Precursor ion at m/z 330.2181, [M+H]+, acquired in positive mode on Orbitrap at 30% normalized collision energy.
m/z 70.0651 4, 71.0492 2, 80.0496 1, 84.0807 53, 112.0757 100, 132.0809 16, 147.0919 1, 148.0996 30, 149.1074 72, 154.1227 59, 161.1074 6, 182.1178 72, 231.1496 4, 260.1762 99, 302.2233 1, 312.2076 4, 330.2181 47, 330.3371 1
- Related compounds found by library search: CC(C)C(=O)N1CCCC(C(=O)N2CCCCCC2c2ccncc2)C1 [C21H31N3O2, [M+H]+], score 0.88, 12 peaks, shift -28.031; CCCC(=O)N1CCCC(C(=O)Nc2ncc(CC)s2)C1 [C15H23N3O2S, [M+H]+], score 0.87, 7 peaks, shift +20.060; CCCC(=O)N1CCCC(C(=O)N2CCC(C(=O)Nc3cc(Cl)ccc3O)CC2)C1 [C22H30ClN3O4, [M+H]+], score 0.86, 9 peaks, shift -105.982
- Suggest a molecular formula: C19H27N3O2
- Substructure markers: 84.0807 = tetrahydropyridinium (piperidine type); 70.0651 = pyrrolinium (proline/pyrrolidine immonium)
- double_bond_equivalents: 8
- Output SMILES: CCCC(=O)N1CCCC(C(=O)N2CCCC2c2ccncc2)C1
